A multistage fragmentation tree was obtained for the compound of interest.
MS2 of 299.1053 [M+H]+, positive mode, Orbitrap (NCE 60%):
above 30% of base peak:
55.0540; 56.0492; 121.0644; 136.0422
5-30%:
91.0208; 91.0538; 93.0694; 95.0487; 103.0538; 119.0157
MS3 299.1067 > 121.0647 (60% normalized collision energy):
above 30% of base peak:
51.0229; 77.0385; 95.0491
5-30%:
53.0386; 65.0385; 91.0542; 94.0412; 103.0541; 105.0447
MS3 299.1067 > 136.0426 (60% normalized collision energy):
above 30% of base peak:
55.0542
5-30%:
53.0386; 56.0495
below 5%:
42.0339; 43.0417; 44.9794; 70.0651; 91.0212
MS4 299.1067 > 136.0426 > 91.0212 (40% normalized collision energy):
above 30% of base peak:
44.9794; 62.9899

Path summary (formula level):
C13H19N2O4S+ -(C5H10N2O3S)-> C8H9O+
C13H19N2O4S+ -(C9H9NO2)-> C4H10NO2S+ -(CH3NO)-> C3H7OS+
FORMULA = C13H18N2O4S
SMILES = C1CC(NC(=O)NCCc2ccc(O)cc2)CS1(=O)=O
